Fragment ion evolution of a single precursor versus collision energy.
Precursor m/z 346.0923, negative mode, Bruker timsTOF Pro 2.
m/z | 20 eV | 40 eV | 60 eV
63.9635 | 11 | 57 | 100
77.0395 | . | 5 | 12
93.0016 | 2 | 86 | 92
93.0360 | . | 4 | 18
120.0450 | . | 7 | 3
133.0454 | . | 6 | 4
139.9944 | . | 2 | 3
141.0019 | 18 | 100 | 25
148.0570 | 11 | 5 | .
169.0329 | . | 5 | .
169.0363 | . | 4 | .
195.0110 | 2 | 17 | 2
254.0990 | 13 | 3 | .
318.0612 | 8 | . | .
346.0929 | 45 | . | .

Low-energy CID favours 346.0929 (C18H17FNO3S-), whereas high-energy CID favours 63.9635 (O2S-).
1. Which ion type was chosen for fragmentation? [M-H]-
2. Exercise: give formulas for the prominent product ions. 254.0990 C16H13FNO-, 195.0110 C9H7O3S-, 148.0570 C9H7FN-, 141.0019 C6H5O2S-, 93.0016 C2H5O2S-, 77.0395 C6H5-, 63.9635 O2S-
3. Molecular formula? C18H18FNO3S
4. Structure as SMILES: CCS(=O)(=O)c1ccccc1C(=O)NC1CCc2cc(F)ccc21
5. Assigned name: 2-(ethanesulfonyl)-N-(5-fluoro-2,3-dihydro-1H-inden-1-yl)benzamide
